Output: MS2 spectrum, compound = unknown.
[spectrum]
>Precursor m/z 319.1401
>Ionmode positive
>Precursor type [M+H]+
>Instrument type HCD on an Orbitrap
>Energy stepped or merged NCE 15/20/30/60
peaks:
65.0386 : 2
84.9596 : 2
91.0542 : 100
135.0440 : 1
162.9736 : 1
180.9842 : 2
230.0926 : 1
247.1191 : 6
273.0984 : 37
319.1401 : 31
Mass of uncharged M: 318.1328. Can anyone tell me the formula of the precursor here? C15H19N4O4+. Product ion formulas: 273.0984 C13H13N4O3+, 247.1191 C12H15N4O2+, 91.0542 C7H7+. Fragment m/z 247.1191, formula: C12H15N4O2+. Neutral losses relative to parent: C2H6O (ethanol) to 273.0984. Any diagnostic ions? 91.0542 = benzyl/tropylium. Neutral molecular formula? C15H18N4O4. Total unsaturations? 9. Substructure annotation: carbamate; benzene ring; pyrimidine. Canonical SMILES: CCOC(=O)N(C)c1c(N)n(Cc2ccccc2)c(=O)[nH]c1=O. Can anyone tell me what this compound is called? ethyl 6-amino-1-benzyl-2,4-dioxo-1,2,3,4-tetrahydro-5-pyrimidinyl(methyl)carbamate.
